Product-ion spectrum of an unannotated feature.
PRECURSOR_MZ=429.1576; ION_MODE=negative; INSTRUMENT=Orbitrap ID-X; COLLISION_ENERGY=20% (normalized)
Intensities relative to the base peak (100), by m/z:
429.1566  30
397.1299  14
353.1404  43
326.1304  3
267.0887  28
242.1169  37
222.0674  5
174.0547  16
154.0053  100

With [M-H]- as the ion type, we get M = 429.1576 + 1.0073 = 430.1649.
Mass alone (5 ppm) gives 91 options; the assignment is C23H27ClN2O4, error -2.5 ppm, RDBE 11.
Peak-by-peak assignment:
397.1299 C22H22ClN2O3-, loss of methanol (CH4O)
353.1404 C21H22ClN2O-, loss of C2H4O3
267.0887 C13H16ClN2O2-, loss of C10H10O2
174.0547 C10H8NO2-, loss of C13H18ClNO2
154.0053 C7H5ClNO-, loss of C16H21NO3
Substructures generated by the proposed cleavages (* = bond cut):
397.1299 *C(=O)C(Cc1ccccc1)NC(=O)C(CC(C)C)NC(=O)c1ccc(Cl)cc1
267.0887 *NC(=O)C(CC(C)C)NC(=O)c1ccc(Cl)cc1
174.0547 *C(=O)NC(Cc1ccccc1)C(*)=O
154.0053 *NC(=O)c1ccc(Cl)cc1
Best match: methyl N-((4-chlorophenyl)carbonyl)leucylphenylalaninate (C23H27ClN2O4), SMILES COC(=O)C(Cc1ccccc1)NC(=O)C(CC(C)C)NC(=O)c1ccc(Cl)cc1
